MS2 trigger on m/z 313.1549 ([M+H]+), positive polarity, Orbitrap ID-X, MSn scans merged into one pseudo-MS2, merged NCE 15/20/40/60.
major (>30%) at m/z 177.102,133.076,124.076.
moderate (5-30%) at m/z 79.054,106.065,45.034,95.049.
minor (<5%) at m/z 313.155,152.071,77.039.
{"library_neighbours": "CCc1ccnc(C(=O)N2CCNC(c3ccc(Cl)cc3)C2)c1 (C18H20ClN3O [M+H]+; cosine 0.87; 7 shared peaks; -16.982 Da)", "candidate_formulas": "C18H20N2O3 (+0.7 ppm), C11H20N8OS (-1.5 ppm), C11H26ClN4O2P (-1.8 ppm), C13H23F3N2OS (-2.2 ppm), C16H25O4P (-4.6 ppm); 19 CHNOPSFCl formulas within 5 ppm", "formula": "C18H20N2O3", "diagnostic_ions": "77.039 = phenyl", "smiles": "COc1ccc2c(c1)OCCN(C(=O)c1ncc(C)cc1C)C2"}
